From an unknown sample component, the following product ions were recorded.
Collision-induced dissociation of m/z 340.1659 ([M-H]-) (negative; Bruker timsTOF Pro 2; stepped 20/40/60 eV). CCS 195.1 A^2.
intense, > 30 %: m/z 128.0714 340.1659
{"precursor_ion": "C19H22N3O3-", "formula": "C19H23N3O3", "rdbe": "10", "smiles": "Cc1nn(-c2ccccc2)c(C)c1CC(=O)N1CCC(C(=O)O)CC1"}
